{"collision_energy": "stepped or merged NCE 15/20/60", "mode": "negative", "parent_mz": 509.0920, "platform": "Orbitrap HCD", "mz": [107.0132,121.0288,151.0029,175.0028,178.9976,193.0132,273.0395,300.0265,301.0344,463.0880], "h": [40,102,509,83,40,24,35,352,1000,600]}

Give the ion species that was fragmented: [M+HCOO]-
Q: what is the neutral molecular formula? C21H20O12
functional_groups: phenol; alcohol; glycoside; benzene ring
Identified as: Quercimeritrin
SMILES: c1(OC2OC(CO)C(O)C(O)C2O)cc(O)c2c(=O)c(O)c(-c3ccc(O)c(O)c3)oc2c1
In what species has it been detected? Salix purpurea, Salix pentandroides, Salix caprea, Punica granatum, among others
